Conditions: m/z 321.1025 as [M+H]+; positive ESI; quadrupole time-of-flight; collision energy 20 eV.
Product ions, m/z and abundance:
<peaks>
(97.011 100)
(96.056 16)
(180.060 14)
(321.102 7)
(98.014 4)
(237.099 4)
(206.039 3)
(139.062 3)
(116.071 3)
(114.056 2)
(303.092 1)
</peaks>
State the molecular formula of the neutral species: C14H16N4O3S. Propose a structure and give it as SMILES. O=C(Nc1ccnn1Cc1cccs1)NC1CC(C(=O)O)C1.
